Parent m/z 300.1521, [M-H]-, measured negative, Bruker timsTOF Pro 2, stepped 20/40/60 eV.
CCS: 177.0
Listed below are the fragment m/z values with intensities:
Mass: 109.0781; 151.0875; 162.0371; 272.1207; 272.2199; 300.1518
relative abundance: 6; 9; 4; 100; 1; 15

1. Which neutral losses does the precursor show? C2H4 (ethylene) to 272.1207
2. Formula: C17H20FN3O
3. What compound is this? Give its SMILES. CCc1cc(C(=O)NC2(c3cccc(F)c3)CCC2)n(C)n1
4. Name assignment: 3-ethyl-N-[1-(3-fluorophenyl)cyclobutyl]-1-methyl-1H-pyrazole-5-carboxamide
